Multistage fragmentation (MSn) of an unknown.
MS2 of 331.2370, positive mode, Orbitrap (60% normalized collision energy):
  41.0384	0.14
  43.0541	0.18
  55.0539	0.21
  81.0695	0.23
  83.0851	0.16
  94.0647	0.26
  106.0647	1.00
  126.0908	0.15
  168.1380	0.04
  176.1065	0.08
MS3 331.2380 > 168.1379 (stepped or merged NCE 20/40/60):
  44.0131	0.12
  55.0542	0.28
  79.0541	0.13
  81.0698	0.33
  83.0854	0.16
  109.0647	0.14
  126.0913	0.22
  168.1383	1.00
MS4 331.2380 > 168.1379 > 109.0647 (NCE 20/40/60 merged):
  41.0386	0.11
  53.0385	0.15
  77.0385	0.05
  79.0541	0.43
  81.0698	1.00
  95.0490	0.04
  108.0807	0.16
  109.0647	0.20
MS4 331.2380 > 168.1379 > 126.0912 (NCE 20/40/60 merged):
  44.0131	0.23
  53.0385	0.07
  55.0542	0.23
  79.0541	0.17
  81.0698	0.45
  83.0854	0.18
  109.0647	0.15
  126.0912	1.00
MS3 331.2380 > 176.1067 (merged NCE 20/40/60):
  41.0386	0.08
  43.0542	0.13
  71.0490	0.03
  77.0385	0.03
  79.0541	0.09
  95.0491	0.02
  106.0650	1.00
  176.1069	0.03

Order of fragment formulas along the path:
C20H31N2O2+ -(C10H13NO)-> C10H18NO+ -(C3H9N)-> C7H9O+
C20H31N2O2+ -(C10H13NO)-> C10H18NO+ -(C3H6)-> C7H12NO+
C20H31N2O2+ -(C9H17NO)-> C11H14NO+
adduct	[M+H]+
formula	C20H30N2O2
smiles	CC(C)NC(=O)C1(c2ccc(NC(=O)C(C)C)cc2)CCCCC1
